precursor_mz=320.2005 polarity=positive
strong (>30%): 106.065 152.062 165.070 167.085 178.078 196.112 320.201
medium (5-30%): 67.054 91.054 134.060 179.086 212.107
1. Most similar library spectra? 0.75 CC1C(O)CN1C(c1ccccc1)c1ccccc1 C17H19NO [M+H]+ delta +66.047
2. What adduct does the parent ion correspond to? [M+H]+
3. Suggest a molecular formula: C22H25NO
4. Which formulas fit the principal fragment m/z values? 196.112 C14H14N+, 167.085 C13H11+, 165.070 C13H9+
5. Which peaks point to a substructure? 91.054 = benzyl/tropylium
6. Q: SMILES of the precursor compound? c1(C(C(=O)NCCC2=CCCCC2)c2ccccc2)ccccc1
7. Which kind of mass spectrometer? Orbitrap ID-X, MSn scans merged into one pseudo-MS2
8. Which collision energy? stepped or merged NCE 20/30/40/60
